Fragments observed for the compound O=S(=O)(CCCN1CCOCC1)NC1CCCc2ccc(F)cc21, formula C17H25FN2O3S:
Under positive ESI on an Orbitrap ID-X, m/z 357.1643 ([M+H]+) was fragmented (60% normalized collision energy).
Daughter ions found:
**s 30-100%** 149.0761 / 100.0756 / 109.0447
**m 5-30%** 122.0270 / 192.0691 / 126.0913 / 88.0756 / 129.0698 / 128.1070
**w 0-5%** 147.0605 / 209.0956 / 58.0650
